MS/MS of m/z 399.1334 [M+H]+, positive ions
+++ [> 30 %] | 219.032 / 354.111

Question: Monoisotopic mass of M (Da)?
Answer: 398.1258
Question: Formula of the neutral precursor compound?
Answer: C19H19ClN6O2
Question: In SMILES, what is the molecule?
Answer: Cn1ncc2c1CCN(C(=O)c1ccc(Cn3cc(Cl)cn3)cc1)C2C(N)=O
Question: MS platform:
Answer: Orbitrap ID-X
Question: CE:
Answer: NCE 20%
